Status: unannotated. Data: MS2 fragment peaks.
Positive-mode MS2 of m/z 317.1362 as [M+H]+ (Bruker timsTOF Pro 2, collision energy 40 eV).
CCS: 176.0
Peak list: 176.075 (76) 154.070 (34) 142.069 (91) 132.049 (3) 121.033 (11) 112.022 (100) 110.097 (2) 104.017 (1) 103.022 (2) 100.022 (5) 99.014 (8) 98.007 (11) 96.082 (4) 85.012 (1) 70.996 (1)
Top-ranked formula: C14H24N2O2S2
Molecular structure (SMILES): O=S1(=O)CCN(Cc2cnc(CC(C)C)s2)CCC1C
